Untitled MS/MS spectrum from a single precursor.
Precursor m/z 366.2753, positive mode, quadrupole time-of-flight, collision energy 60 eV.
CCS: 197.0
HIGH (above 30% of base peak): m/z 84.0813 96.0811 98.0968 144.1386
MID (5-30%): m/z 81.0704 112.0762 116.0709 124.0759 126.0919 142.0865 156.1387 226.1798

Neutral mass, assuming [M+H]+: 366.2753 - 1.0073 = 365.2680 Da.
10 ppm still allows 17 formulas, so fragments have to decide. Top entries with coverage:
C20H35N3O3 +0.5 ppm, 100%
C14H36N7O2P +3.3 ppm, 94%
C13H32FN9O2 +4.7 ppm, 94%
C20H35N3O3 is favoured by the fragmentation data (+0.5 ppm; RDBE 5).
Taking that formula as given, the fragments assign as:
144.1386 C8H18NO+, loss of C12H18N2O2
124.0759 C7H10NO+, loss of C13H26N2O2
98.0968 C6H12N+, loss of C14H24N2O3
96.0811 C6H10N+, loss of C14H26N2O3
84.0813 C5H10N+, loss of C15H26N2O3; tetrahydropyridinium (piperidine type)
Assign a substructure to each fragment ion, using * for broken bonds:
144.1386 *N1CCCC(COCC)C1
124.0759 *CC1CCCN(C(*)=O)C1
98.0968 *CC1CCCN(*)C1
96.0811 *CC1CCCN(*)C1
Thus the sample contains N-cyclopentyl-3-[3-(ethoxymethyl)piperidine-1-carbonyl]piperidine-1-carboxamide (C20H35N3O3), drawn as CCOCC1CCCN(C(=O)C2CCCN(C(=O)NC3CCCC3)C2)C1.
Stereo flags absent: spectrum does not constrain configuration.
